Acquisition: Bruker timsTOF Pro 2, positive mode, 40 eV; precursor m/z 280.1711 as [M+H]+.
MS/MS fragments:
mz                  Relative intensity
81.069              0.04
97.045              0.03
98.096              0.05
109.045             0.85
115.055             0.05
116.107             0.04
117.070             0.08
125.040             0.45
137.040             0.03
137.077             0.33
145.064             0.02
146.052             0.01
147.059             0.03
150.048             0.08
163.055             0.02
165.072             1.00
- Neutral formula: C16H22FNO2
- Give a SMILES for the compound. OC1CCCC1CNC1CCCOc2cc(F)ccc21
- Compound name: 2-{[(8-fluoro-2,3,4,5-tetrahydro-1-benzoxepin-5-yl)amino]methyl}cyclopentan-1-ol
